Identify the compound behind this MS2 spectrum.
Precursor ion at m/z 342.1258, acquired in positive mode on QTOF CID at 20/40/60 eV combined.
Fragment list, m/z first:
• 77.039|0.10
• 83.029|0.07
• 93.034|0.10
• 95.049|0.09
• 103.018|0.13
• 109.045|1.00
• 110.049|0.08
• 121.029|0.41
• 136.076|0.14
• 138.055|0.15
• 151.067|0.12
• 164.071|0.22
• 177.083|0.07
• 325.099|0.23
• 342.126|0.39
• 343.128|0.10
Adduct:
[M+H]+
What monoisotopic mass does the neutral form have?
341.1176
Which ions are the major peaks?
325.099 C18H14FN2O3+; 121.029 C7H5O2+; 109.045 C7H6F+
Diagnostic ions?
109.045 = fluorobenzyl, 77.039 = phenyl
Molecular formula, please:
C18H16FN3O3
Q: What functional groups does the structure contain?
amide, benzene ring, aryl fluoride
What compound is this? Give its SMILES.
NC(=O)c1ccc(OC(C)c2nc(Cc3ccc(F)cc3)no2)cc1
Identified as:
4-(1-{3-[(4-fluorophenyl)methyl]-1,2,4-oxadiazol-5-yl}ethoxy)benzamide
